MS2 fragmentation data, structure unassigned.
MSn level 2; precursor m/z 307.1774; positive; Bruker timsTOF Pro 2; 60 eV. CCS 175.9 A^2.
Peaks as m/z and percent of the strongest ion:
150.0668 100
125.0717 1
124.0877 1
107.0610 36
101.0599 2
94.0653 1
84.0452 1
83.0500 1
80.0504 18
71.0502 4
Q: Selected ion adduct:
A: [M+H]+
Q: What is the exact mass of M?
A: 306.1692
Q: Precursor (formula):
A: C15H23N4O3+
Q: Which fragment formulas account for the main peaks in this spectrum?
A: 150.0668 C7H8N3O+, 107.0610 C6H7N2+, 80.0504 C5H6N+, 71.0502 C4H7O+
Q: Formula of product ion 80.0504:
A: C5H6N+
Q: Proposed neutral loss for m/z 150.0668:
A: C8H15NO2
Q: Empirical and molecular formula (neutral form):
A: C15H22N4O3
Q: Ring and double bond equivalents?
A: 7
Q: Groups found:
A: urea, morpholine
Q: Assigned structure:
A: Cc1cc(NC(=O)N2CC(C)OC3(CCOC3)C2)nnc1C
Q: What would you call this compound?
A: N-(5,6-dimethylpyridazin-3-yl)-7-methyl-2,6-dioxa-9-azaspiro[4.5]decane-9-carboxamide
